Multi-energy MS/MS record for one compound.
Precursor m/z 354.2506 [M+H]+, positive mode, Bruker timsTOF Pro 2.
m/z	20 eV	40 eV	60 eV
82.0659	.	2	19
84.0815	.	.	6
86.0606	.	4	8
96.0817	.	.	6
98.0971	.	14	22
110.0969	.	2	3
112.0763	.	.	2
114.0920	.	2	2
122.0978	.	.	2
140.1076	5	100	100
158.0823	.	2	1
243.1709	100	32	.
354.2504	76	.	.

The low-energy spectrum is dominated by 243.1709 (C12H23N2O3+), the high-energy spectrum by 140.1076 (C8H14NO+).
Anyone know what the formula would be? C17H31N5O3. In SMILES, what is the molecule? CCn1c(C)nnc1CN1CC(COCC(=O)N(C)C)OC(C)(C)C1.
